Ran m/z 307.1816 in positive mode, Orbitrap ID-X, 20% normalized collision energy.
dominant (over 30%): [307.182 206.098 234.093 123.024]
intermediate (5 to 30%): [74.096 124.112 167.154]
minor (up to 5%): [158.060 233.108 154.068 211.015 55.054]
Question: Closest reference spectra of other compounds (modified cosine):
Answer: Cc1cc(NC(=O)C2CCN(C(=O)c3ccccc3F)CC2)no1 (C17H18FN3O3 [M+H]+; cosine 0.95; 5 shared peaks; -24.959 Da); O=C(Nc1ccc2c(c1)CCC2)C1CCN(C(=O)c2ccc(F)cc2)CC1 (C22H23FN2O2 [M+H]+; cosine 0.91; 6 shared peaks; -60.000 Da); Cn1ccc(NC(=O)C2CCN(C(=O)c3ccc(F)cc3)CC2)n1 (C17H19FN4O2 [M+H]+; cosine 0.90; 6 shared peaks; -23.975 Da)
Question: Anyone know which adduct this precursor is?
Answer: [M+H]+
Question: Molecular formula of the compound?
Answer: C17H23FN2O2
Question: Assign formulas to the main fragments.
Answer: 234.093 C13H13FNO2+; 206.098 C12H13FNO+; 167.154 C10H19N2+; 124.112 C8H14N+; 123.024 C7H4FO+; 74.096 C4H12N+
Question: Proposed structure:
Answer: CCCCNC(=O)C1CCN(C(=O)c2ccccc2F)CC1
